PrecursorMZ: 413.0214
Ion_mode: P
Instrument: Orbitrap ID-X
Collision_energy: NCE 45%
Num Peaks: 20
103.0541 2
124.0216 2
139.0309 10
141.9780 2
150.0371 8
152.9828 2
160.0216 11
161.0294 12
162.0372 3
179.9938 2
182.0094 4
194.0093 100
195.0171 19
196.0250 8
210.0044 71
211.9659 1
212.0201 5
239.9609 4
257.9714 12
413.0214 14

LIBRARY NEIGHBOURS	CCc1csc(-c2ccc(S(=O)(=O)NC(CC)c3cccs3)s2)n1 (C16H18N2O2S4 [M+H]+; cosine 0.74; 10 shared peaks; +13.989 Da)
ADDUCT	[M+H]+
FORMULA	C17H17ClN2O2S3
FRAGMENTS	257.9714 C9H8NO2S3+; 195.0171 C9H9NS2+; 194.0093 C9H8NS2+
GROUPS	sulfonamide, benzene ring, thiophene, thiazole, aryl chloride
SMILES	Cc1csc(-c2cc(S(=O)(=O)NCCc3ccc(Cl)cc3)c(C)s2)n1
NAME	N-[2-(4-chlorophenyl)ethyl]-2-methyl-5-(4-methyl-1,3-thiazol-2-yl)thiophene-3-sulfonamide
